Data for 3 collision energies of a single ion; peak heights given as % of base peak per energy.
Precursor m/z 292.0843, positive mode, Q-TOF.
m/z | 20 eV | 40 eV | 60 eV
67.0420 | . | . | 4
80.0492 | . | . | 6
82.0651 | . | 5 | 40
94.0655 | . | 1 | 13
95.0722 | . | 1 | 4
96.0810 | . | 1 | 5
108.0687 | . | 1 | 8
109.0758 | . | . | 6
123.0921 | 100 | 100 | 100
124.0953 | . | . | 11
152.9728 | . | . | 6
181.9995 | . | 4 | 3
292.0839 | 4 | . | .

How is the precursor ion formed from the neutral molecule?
[M+H]+
Exercise: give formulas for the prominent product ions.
123.0921 C7H11N2+, 94.0655 C6H8N+
Q: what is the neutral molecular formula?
C10H12F3N5S
Which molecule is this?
5-(trifluoromethyl)-N-[(1,3,5-trimethyl-1H-pyrazol-4-yl)methyl]-1,3,4-thiadiazol-2-amine
Annotated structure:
s1c(NCc2c(C)nn(C)c2C)nnc1C(F)(F)F
